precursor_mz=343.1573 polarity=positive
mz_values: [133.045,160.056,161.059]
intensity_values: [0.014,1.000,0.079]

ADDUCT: [M+H]+
NEUTRAL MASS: 342.1492
CANDIDATE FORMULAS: C18H19FN4O2 (+2.4 ppm), C10H20F6N4O2 (+2.9 ppm), C10H23FN6O4S (+4.3 ppm), C11H16F2N10O (+6.9 ppm), C13H28ClN2O4P (+7.3 ppm); 55 CHNOPSFCl formulas within 10 ppm
FORMULA: C18H19FN4O2
FRAGMENTS: 160.056 C10H7FN+
SMILES: Cc1noc(C2CCC(CNCc3ccc(F)c4cccnc34)O2)n1
NAME: [(5-fluoroquinolin-8-yl)methyl]({[(2R,5S)-5-(3-methyl-1,2,4-oxadiazol-5-yl)oxolan-2-yl]methyl})amine
INSTRUMENT: Bruker timsTOF Pro 2
COLLISION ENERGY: 40 eV
CCS: 174.2
